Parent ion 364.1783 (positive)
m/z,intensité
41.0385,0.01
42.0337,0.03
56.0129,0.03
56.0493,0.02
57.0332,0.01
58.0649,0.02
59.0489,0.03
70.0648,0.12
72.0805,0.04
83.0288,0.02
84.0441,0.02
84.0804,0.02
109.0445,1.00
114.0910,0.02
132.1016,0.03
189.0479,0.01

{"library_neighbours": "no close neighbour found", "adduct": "[M+H]+", "formula": "C17H22FN5O3", "fragments": "132.1016 C6H14NO2+, 109.0445 C7H6F+, 72.0805 C4H10N+, 70.0648 C4H8N+, 56.0129 C2H2NO+, 42.0337 C2H4N+", "diagnostic_ions": "109.0445 = fluorobenzyl", "smiles": "Cc1c(NC(=O)N2CC(C)OC(CO)C2)nnn1Cc1cccc(F)c1", "instrument": "Orbitrap ID-X", "collision_energy": "60% (normalized)"}
